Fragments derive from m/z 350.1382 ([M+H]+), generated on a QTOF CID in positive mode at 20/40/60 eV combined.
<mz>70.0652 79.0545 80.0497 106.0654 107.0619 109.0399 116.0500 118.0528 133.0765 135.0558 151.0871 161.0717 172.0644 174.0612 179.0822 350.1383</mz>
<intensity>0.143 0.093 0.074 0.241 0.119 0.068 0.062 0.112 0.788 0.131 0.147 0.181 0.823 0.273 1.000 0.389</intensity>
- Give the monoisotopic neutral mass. 349.1306
- Molecular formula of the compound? C16H20ClN5O2
- Sum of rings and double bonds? 9
- Which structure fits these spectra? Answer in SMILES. O=C(c1c[nH]nc1C1CCOCC1)N1CCC(n2cc(Cl)cn2)C1
- Which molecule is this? 4-chloro-1-{1-[3-(oxan-4-yl)-1H-pyrazole-4-carbonyl]pyrrolidin-3-yl}-1H-pyrazole
